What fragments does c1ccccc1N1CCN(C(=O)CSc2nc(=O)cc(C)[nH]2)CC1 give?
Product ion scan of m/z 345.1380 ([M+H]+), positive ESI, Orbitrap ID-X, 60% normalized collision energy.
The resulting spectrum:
       m/z  intensità assegnazione
--------------------------------
   55.0175        100     C3H3O+
   96.0439        999    C5H6NO+
  120.0803        242    C8H10N+
  155.0268        532  C6H7N2OS+
  161.1070         22  C10H13N2+
  163.1226        174  C10H15N2+
  183.0220        130 C7H7N2O2S+
